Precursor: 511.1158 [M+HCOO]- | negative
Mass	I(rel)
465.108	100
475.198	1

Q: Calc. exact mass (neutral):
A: 466.1174
Q: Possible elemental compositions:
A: C22H21F3N2O4S (+0.4 ppm), C20H23F5N2OS2 (+0.9 ppm), C30H17F3O2 (-1.0 ppm), C27H18N2O6 (+2.4 ppm), C15H25Cl2N8O3P (+2.5 ppm); 192 CHNOPSFCl formulas within 5 ppm
Q: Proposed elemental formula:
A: C22H21F3N2O4S
Q: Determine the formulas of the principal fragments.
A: 465.108 C22H20F3N2O4S-
Q: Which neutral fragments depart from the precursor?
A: CH2O2 (formic acid from the adduct) to 465.108
Q: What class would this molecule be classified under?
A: Benzenoids > Benzene and substituted derivatives > Anilides
Q: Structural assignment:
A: Cc1c(C(=O)Nc2ccc(S(C)(=O)=O)cc2)cn(CCO)c1-c1ccccc1C(F)(F)F
Q: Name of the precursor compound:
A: Esaxerenone
Q: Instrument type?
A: Orbitrap ID-X
Q: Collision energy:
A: 20% (normalized)
